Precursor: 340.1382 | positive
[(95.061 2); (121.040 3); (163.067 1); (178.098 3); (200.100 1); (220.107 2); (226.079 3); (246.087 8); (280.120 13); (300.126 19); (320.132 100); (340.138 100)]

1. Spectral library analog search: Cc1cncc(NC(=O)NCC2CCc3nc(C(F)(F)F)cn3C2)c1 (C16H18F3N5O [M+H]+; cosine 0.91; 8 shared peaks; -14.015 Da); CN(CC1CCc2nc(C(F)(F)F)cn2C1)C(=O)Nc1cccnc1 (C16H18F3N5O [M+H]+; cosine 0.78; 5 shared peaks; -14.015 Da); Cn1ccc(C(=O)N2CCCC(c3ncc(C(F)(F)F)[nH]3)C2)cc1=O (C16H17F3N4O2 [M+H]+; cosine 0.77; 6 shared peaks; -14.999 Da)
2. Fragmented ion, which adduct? [M+H]+
3. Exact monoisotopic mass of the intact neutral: 339.1307
4. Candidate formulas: C10H22FN7OS2 (-0.6 ppm), C15H16F3N5O (+0.7 ppm), C11H18N9O2P (-3.5 ppm), C16H25Cl2F2N (-6.7 ppm), C8H21F3N5O4P (+7.7 ppm); 51 CHNOPSFCl formulas within 10 ppm
5. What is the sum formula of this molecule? C15H16F3N5O
6. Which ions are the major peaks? 320.132 C15H16F2N5O+, 300.126 C15H15FN5O+, 280.120 C15H14N5O+, 246.087 C10H11F3N3O+, 121.040 C6H5N2O+
7. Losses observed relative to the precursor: FH (hydrogen fluoride) to 320.132
8. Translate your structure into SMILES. O=C(NCC1CCc2nc(C(F)(F)F)cn2C1)Nc1cccnc1
9. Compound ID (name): 1-(pyridin-3-yl)-3-{[2-(trifluoromethyl)-5H,6H,7H,8H-imidazo[1,2-a]pyridin-6-yl]methyl}urea
10. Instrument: Bruker timsTOF Pro 2
11. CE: 20 eV
12. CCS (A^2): 170.7
